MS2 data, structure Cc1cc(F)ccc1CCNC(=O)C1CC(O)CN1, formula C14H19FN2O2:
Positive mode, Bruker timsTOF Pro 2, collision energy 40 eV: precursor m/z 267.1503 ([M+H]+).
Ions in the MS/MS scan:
- 68.050,13.9 <C4H6N+>
- 86.061,100.0 <C4H8NO+>
- 91.055,2.2
- 115.055,7.0
- 117.070,7.4 <C9H9+>
- 137.077,37.9 <C9H10F+>
